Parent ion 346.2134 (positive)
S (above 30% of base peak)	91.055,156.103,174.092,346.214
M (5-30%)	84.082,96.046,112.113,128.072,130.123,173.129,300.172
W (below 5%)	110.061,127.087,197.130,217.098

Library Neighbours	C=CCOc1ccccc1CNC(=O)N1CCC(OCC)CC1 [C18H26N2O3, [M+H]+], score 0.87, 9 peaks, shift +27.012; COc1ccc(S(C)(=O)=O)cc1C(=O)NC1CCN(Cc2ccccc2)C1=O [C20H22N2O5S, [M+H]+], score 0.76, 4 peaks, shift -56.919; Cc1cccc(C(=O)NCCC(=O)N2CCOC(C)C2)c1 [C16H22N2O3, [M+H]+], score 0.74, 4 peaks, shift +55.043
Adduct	[M+H]+
Formula	C19H27N3O3
Precursor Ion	C19H28N3O3+
Fragments	174.092 C11H12NO+, 156.103 C8H14NO2+, 91.055 C7H7+
Groups	lactam, urea, benzene ring, piperidine
Smiles	CCOC1CCN(C(=O)NC2CC(=O)N(Cc3ccccc3)C2)CC1
Name	N-(1-benzyl-5-oxopyrrolidin-3-yl)-4-ethoxypiperidine-1-carboxamide
Instrument	Bruker timsTOF Pro 2
Collision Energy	stepped 20/40/60 eV
Ccs	188.8
